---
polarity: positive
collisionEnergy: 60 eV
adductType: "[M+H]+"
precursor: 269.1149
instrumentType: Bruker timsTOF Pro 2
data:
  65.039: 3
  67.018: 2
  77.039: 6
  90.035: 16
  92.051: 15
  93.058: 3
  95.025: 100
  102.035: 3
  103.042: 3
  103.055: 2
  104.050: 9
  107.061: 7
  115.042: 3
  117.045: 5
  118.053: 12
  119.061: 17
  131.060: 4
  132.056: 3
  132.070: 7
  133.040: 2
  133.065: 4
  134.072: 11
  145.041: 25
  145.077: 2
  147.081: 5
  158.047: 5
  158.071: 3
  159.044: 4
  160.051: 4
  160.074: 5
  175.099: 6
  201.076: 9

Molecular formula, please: C13H12N6O
Name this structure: N-[4-(1-methyl-1H-1,2,4-triazol-3-yl)phenyl]-1H-pyrazole-3-carboxamide
Proposed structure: Cn1cnc(-c2ccc(NC(=O)c3cc[nH]n3)cc2)n1
